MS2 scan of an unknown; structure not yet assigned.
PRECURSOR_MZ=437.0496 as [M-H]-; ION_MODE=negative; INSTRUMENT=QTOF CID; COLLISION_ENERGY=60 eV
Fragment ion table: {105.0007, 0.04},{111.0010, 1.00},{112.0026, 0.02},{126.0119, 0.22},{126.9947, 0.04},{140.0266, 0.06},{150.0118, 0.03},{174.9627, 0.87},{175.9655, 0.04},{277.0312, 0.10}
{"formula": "C20H20Cl2N2O3S", "smiles": "O=C(NC1CCN(c2ccc(Cl)cc2)C1)C1(S(=O)(=O)c2ccc(Cl)cc2)CC1"}
